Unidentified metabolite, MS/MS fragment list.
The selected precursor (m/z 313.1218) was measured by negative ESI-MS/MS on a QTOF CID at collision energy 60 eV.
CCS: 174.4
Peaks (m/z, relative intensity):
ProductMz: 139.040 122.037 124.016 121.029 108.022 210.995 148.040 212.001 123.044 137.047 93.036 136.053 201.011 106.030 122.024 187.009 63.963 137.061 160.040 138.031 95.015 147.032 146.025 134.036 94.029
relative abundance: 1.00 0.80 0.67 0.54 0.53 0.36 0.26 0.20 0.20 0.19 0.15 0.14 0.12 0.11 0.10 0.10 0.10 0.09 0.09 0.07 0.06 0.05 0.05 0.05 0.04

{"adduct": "[M-H]-", "neutral_mass": "314.1300", "precursor_ion": "C14H21N2O4S-", "fragments": "212.001 C8H6NO4S-, 123.044 C7H7O2-, 122.037 C7H6O2-, 121.029 C7H5O2-, 93.036 C6H5O-", "formula": "C14H22N2O4S", "rdbe": "5", "groups": "methoxy; secondary amine; sulfonamide; benzene ring; piperidine", "smiles": "COc1cc(OC)cc(S(=O)(=O)NC2CCCNC2C)c1"}
